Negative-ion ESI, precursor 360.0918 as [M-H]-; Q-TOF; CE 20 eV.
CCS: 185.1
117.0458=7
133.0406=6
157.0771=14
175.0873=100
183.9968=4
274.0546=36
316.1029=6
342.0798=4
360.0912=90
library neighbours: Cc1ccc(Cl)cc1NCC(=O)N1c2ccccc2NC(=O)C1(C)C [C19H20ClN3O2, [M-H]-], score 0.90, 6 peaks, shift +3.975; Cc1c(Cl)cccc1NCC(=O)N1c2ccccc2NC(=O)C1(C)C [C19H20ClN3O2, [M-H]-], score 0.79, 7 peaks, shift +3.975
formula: C18H17ClFN3O2
smiles: CC1(C)C(=O)Nc2ccccc2N1C(=O)CNc1ccc(F)c(Cl)c1
